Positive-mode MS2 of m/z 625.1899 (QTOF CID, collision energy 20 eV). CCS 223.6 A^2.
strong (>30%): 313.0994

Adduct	[2M+H]+
Formula	C17H13FN2O3
Precursor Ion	C34H27F2N4O6+
